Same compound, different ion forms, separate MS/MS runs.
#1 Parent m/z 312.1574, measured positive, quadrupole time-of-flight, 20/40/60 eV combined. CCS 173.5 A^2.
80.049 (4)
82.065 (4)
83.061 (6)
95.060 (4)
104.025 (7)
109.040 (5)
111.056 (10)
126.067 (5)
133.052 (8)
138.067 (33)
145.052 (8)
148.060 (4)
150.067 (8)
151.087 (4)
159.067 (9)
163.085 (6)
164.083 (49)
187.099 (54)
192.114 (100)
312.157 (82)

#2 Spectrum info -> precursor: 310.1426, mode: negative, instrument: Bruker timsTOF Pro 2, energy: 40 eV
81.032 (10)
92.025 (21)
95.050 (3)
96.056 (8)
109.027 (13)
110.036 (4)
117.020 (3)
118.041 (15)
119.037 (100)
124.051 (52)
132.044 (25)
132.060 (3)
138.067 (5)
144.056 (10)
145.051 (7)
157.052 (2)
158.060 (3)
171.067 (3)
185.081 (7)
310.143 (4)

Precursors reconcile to 311.1501 from 312.1574 as [M+H]+; 311.1499 from 310.1426 as [M-H]-.
Q: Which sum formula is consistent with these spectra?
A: C15H17N7O
Q: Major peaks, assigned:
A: from the [M-H]- precursor, 124.051 C5H6N3O-, 119.037 C5H3N4-, 118.041 C6H4N3-, 96.056 C4H6N3-, 92.025 C4H2N3-
Q: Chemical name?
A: 5-{[1-(4-methyl-3-oxo-3,4-dihydropyrazin-2-yl)piperidin-3-yl]amino}pyrazine-2-carbonitrile
Q: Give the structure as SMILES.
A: Cn1ccnc(N2CCCC(Nc3cnc(C#N)cn3)C2)c1=O
